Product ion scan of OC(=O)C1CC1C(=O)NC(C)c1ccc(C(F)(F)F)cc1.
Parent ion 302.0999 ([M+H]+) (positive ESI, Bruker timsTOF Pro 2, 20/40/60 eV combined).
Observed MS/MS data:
112.0399 71 [C5H6NO2+] | 113.0236 13 [C5H5O3+] | 127.0354 5 [C7H5F2+] | 130.0502 10 [C5H8NO3+] | 133.0454 96 | 153.0519 59 | 173.0577 100 [C9H8F3+] | 284.0894 11 [C14H13F3NO2+]
